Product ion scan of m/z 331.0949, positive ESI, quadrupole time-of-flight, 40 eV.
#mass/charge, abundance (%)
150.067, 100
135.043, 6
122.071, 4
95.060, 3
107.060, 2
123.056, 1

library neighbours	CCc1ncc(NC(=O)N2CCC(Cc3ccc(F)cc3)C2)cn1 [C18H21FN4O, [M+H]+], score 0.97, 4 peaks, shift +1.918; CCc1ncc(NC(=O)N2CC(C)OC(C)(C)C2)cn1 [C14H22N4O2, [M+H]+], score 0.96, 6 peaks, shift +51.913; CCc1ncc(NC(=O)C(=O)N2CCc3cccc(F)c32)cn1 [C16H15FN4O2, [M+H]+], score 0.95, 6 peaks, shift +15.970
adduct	[M+H]+
neutral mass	330.0884
candidate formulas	C16H23ClOS2 (-0.8 ppm), C16H15ClN4O2 (-2.2 ppm), C16H14N2O6 (+7.4 ppm); 83 CHNOPSFCl formulas within 10 ppm
formula	C16H15ClN4O2
precursor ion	C16H16ClN4O2+
smiles	CCc1ncc(NC(=O)C(=O)N2CCc3cc(Cl)ccc32)cn1
